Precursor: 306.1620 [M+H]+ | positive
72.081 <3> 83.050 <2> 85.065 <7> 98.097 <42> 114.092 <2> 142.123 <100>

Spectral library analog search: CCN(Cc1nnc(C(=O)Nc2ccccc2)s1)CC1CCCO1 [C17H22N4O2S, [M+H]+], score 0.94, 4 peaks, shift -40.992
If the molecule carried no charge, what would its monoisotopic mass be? 305.1540
Deduce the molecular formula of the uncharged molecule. C16H20FN3O2
Suggested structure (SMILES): CCN(Cc1nc(-c2ccccc2F)no1)CC1CCCO1
Which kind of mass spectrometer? Bruker timsTOF Pro 2
Collision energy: 40 eV
CCS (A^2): 171.8
